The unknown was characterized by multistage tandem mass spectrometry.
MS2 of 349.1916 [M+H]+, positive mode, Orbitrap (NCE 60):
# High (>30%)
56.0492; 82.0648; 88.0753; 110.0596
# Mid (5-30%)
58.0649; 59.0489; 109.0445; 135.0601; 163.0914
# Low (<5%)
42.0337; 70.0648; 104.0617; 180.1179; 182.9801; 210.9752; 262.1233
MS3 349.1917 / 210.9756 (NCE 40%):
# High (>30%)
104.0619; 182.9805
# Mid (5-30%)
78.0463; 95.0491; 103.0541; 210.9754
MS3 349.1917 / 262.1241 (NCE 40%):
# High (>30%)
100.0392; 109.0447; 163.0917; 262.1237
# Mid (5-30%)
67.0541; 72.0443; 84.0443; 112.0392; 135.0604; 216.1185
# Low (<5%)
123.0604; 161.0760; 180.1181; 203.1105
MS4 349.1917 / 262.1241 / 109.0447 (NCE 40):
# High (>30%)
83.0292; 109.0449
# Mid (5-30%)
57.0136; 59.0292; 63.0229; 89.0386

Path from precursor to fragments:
C19H26FN2O3+, minus C4H9NO gives C15H17FNO2+, minus C8H11NO2 gives C7H6F+
Formula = C19H25FN2O3
Smiles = COCCN1CC(C(=O)N2CCCC2Cc2cccc(F)c2)CC1=O
